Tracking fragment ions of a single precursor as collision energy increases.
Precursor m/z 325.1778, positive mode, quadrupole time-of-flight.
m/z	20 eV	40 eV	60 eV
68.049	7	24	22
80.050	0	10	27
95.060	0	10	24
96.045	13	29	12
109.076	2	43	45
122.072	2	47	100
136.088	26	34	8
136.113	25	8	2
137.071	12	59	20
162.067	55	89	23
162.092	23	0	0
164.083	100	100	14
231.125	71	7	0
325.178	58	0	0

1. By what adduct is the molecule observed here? [M+H]+
2. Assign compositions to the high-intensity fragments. 231.125 C12H15N4O+; 162.092 C10H12NO+; 162.067 C8H8N3O+; 136.113 C9H14N+; 96.045 C5H6NO+; 80.050 C5H6N+; 68.049 C4H6N+
3. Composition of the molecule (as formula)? C17H20N6O
4. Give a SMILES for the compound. Cc1c(C(=O)N2CC3C4C=CC(C4)C3C2)nnn1-c1cnn(C)c1
